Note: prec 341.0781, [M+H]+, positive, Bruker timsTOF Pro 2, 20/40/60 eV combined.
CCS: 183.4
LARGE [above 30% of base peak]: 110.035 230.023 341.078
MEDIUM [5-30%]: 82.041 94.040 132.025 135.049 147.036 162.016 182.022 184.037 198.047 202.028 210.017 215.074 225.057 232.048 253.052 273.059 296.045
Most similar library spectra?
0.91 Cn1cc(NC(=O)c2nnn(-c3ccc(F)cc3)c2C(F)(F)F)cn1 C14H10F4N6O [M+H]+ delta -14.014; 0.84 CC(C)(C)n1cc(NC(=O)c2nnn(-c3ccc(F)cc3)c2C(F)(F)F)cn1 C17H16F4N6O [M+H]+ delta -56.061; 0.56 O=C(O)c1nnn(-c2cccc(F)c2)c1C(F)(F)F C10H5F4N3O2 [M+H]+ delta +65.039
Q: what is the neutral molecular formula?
C13H8F4N6O
Can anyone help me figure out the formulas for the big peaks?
232.048 C9H6F4N3+; 110.035 C4H4N3O+; 94.040 C4H4N3+
Translate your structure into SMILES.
O=C(Nc1cn[nH]c1)c1nnn(-c2cccc(F)c2)c1C(F)(F)F
